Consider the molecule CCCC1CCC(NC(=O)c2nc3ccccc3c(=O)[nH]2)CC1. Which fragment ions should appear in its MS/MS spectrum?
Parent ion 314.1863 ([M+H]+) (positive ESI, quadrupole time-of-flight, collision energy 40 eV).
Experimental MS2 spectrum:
Mz 69.0703 Int 38 "C5H9+"
Mz 83.0859 Int 43 "C6H11+"
Mz 145.0405 Int 999 "C8H5N2O+"
Mz 147.0536 Int 21 "C8H7N2O+"
Mz 173.0355 Int 102 "C9H5N2O2+"
Mz 190.0617 Int 140 "C9H8N3O2+"
Collision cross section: 184.3
